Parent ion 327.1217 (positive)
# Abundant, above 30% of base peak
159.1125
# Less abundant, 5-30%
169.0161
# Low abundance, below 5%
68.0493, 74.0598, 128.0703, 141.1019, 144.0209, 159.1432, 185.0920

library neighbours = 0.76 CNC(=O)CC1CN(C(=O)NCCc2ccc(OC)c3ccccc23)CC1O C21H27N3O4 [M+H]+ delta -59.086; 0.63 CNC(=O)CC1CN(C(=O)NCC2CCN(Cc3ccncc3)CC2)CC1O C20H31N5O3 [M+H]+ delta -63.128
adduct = [M+H]+
formula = C14H19ClN4O3
smiles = CNC(=O)CC1CN(C(=O)NCc2ncccc2Cl)CC1O
instrument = Orbitrap ID-X
collision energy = NCE 20
